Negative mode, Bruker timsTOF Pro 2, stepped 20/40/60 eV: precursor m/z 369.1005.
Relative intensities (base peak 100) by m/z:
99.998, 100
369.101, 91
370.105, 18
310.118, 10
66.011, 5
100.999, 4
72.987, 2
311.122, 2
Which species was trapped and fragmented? [M-H]-
Suggest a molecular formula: C16H17F3N4OS
So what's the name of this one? 1-(1,3,4-thiadiazol-2-yl)-3-({1-[3-(trifluoromethyl)phenyl]cyclopentyl}methyl)urea
Suggested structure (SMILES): O=C(NCC1(c2cccc(C(F)(F)F)c2)CCCC1)Nc1nncs1
